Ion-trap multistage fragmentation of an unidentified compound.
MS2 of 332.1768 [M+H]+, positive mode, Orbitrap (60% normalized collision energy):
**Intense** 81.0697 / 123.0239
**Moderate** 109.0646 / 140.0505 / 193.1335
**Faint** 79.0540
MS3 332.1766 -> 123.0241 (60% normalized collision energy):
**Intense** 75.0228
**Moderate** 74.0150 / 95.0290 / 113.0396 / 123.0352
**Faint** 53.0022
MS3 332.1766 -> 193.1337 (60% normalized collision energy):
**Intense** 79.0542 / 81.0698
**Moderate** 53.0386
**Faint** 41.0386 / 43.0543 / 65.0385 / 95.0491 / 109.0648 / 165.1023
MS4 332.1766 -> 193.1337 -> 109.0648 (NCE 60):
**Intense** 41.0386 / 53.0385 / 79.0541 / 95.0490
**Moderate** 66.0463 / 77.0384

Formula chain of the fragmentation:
C18H23FN3O2+ -(C11H19N3O)-> C7H4FO+
C18H23FN3O2+ -(C7H6FNO)-> C11H17N2O+ -(C4H8N2)-> C7H9O+
formula: C18H22FN3O2
smiles: C1CCCC(NC(=O)c2ccccc2F)(c2nc(C(C)C)no2)C1
name: 2-FLUORO-N-{1-[3-(PROPAN-2-YL)-1,2,4-OXADIAZOL-5-YL]CYCLOHEXYL}BENZAMIDE
